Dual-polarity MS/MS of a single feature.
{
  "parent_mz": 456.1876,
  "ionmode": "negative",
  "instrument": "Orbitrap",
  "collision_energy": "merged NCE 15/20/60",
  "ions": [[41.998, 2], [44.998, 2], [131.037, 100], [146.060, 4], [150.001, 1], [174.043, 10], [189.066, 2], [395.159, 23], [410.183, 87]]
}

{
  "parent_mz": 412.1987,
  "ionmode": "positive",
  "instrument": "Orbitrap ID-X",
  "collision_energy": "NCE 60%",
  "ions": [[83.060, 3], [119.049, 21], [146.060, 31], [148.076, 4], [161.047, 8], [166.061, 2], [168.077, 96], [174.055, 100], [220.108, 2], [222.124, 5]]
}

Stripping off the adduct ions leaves 411.1894 from 456.1876 as [M+HCOO]-; 411.1914 from 412.1987 as [M+H]+.
Question: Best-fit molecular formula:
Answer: C21H25N5O4
Question: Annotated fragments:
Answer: from the [M+HCOO]- precursor, 410.183 C21H24N5O4-
Question: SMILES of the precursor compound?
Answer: COc1ccc2cc(C(=O)NC3CCN(c4cn(C)c(=O)n(C)c4=O)CC3)[nH]c2c1
